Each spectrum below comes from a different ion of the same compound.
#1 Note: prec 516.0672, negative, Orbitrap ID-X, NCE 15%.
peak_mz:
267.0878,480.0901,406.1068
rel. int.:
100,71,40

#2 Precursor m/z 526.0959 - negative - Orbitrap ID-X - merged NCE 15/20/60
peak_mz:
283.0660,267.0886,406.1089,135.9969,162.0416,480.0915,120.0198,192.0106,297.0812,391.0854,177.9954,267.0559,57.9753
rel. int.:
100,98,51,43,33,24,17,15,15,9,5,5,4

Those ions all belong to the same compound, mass 481.0978 from 516.0672 as [M+Cl]-, 481.0977 from 526.0959 as [M+HCOO]-.
So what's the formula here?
C23H20ClN5O3S
Which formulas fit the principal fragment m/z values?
from the [M+HCOO]- precursor, 480.0915 C23H19ClN5O3S-, 297.0812 C15H13N4OS-, 283.0660 C14H11N4OS-, 57.9753 CNS-
Which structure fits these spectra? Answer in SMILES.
COc1ccc(NC(=O)CSc2nc3nccnc3c(=O)n2Cc2ccc(C)cc2)cc1Cl
